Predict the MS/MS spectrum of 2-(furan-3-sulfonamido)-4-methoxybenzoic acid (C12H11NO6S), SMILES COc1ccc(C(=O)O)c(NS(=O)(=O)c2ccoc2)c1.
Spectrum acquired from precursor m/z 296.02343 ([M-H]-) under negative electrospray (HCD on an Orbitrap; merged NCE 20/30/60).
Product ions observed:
63.96192;0.06 / 121.05279;0.05 / 144.04484;0.39 / 145.05257;0.06 / 150.05529;0.13 / 173.04737;0.32 / 252.03270;0.54 / 296.02255;1.00
